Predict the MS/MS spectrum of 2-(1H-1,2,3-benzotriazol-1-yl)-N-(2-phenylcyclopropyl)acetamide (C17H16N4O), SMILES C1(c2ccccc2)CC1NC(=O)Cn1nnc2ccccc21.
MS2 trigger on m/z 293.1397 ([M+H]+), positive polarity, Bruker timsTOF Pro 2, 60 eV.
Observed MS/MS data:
over 30%: 77.0390, 79.0546, 91.0546, 103.0547, 105.0702, 115.0549. 5 to 30%: 117.0578, 117.0701, 120.0559, 127.0543, 128.0625, 130.0653.
Ion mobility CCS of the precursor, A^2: 175.0
